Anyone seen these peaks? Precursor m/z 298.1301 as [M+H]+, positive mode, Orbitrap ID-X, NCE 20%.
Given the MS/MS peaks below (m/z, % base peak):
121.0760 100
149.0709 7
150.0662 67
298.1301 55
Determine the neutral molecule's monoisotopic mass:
297.1226
Which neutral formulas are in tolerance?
C15H15N5O2 (+0.8 ppm), C7H16F5N5O2 (+1.4 ppm), C10H18F3N5S (-2.3 ppm), C15H23NOS2 (+2.4 ppm); 12 CHNOPSFCl formulas within 5 ppm
Identify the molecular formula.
C15H15N5O2
Peak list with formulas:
150.0662 C7H8N3O+; 121.0760 C7H9N2+
SMILES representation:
COc1ccc(-c2noc(C3CCc4[nH]ncc4C3)n2)cn1
